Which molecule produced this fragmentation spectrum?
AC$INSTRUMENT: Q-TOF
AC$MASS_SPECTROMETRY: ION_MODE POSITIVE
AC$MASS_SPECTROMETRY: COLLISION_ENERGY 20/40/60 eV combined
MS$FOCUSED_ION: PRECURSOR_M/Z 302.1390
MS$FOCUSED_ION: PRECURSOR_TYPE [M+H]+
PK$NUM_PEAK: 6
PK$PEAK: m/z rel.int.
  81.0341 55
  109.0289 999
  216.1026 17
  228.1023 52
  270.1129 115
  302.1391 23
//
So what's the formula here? C17H19NO4
Identify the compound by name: methyl 3-[1-(5-methylfuran-3-yl)-N-(2-methylphenyl)formamido]propanoate
Elucidated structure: COC(=O)CCN(C(=O)c1coc(C)c1)c1ccccc1C
